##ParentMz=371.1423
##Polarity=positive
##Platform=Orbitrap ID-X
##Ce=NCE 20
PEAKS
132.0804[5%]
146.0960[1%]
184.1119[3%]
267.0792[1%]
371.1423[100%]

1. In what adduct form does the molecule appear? [M+H]+
2. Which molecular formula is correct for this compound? C20H22N2O3S
3. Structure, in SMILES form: c1ccc2c(c1)CN(CC#CCNS(=O)(=O)c1ccccc1OC)CC2
